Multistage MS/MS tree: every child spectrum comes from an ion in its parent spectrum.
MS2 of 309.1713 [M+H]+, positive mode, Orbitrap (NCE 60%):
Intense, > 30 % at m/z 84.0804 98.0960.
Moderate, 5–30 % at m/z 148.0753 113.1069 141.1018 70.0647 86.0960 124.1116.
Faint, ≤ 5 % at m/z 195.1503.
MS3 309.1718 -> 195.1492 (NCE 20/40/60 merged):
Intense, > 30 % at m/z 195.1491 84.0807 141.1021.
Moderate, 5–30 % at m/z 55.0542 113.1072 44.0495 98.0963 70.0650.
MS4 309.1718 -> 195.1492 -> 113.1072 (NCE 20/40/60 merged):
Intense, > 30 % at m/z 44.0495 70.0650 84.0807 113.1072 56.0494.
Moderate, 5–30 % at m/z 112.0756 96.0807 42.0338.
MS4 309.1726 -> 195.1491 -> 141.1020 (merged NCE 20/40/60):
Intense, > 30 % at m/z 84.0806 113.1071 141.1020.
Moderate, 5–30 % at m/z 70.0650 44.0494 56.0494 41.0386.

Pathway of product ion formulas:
C15H22FN4O2+ -(C4H3FN2O)-> C11H19N2O+ -(C5H6O)-> C6H13N2+
C15H22FN4O2+ -(C4H3FN2O)-> C11H19N2O+ -(C4H6)-> C7H13N2O+
Q: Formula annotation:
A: C15H21FN4O2
Q: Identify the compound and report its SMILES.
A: C1CC(Oc2ncc(F)cn2)CCN1C1CCCCNC1=O
